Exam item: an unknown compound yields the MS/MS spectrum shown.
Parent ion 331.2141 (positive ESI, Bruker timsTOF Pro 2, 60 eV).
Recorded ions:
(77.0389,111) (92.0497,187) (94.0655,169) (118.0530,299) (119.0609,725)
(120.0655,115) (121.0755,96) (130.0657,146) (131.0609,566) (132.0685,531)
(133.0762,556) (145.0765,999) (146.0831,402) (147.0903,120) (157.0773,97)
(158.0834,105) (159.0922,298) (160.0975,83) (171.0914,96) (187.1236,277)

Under [M+H]+, neutral M equals 331.2141 - 1.0073 = 330.2068 Da.
Accurate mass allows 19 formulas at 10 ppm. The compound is C18H26N4O2 (+3.8 ppm, 8 rings plus double bonds).
Taking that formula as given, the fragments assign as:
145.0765 C9H9N2+, loss of C9H18N2O2
133.0762 C8H9N2+, loss of C10H18N2O2
132.0685 C8H8N2+, loss of C10H19N2O2
131.0609 C8H7N2+, loss of C10H20N2O2
119.0609 C7H7N2+, loss of C11H20N2O2
We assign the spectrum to 2-(azepan-1-yl)-N-{[3-(1-methoxyethyl)-1,2,4-oxadiazol-5-yl]methyl}aniline, formula C18H26N4O2, SMILES COC(C)c1noc(CNc2ccccc2N2CCCCCC2)n1.
